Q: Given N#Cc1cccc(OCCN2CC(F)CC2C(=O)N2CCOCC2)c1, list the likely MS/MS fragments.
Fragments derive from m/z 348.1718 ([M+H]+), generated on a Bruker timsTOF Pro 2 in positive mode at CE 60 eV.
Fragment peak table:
DOMINANT | 91.0545 [C7H7+]; 94.0654 [C6H8N+]; 100.0560 [C5H7FN+]; 115.0793 [C6H10FN+]; 118.0654 [C8H8N+]
INTERMEDIATE | 69.0574 [C4H7N+]; 80.0495 [C5H6N+]; 88.0559 [C4H7FN+]; 102.0344 [C7H4N+]; 114.0716 [C6H9FN+]; 116.0499 [C8H6N+]; 117.0571 [C8H7N+]; 128.0496 [C9H6N+]; 146.0602 [C9H8NO+]; 213.1023 [C13H13N2O+]; 233.1085 [C13H14FN2O+]
Collision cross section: 182.1
